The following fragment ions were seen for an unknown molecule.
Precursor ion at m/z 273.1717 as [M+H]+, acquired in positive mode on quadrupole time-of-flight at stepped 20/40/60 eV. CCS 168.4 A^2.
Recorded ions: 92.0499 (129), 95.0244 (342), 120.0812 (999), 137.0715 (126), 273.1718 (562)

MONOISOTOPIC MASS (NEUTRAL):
272.1637
Which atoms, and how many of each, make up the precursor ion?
C15H21N4O+
Major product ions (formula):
137.0715 C7H9N2O+; 120.0812 C8H10N+; 95.0244 C4H3N2O+; 92.0499 C6H6N+
Neutral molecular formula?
C15H20N4O
Functional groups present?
amide; pyridine; pyrazole
Q: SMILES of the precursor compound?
Cc1cccnc1CCNC(=O)c1ccn(C(C)C)n1
